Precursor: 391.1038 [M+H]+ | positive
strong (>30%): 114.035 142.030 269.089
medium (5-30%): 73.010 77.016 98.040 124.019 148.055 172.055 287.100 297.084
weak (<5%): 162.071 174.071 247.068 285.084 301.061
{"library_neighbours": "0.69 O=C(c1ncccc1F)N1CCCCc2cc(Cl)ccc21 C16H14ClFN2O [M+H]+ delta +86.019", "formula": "C18H16F2N4O2S", "fragments": "297.084 C17H11F2N2O+, 287.100 C16H13F2N2O+, 269.089 C16H11F2N2+, 124.019 C6H3FNO+, 77.016 CH5N2S+", "groups": "amide; thioether; benzene ring; pyridine; aryl fluoride", "smiles": "c1(C(=O)Nc2ccc(F)c(C34COCC3CSC(N)=N4)c2)ccc(F)cn1", "instrument": "Orbitrap ID-X", "collision_energy": "NCE 45%"}
